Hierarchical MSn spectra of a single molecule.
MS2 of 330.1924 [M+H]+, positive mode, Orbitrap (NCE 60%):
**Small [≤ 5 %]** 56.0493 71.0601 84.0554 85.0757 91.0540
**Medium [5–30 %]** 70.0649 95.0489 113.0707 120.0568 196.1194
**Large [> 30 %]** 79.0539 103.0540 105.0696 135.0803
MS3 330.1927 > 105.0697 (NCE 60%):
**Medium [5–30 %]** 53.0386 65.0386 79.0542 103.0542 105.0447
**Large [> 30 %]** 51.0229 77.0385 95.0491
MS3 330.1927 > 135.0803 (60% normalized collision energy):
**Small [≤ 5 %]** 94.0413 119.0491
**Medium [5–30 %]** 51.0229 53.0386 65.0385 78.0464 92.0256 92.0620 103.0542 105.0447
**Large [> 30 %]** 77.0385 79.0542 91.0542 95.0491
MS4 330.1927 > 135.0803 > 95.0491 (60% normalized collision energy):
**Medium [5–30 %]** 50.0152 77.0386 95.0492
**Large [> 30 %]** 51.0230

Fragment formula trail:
C17H24N5O2+ -(C9H15N5O2)-> C8H9+
C17H24N5O2+ -(C8H13N5O)-> C9H11O+ -(C3H4)-> C6H7O+
1. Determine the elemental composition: C17H23N5O2
2. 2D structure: COc1cccc(C(C)N2CCN(C(=O)c3cnnn3C)CC2)c1
3. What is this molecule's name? 1-[1-(3-methoxyphenyl)ethyl]-4-(1-methyl-1H-1,2,3-triazole-5-carbonyl)piperazine
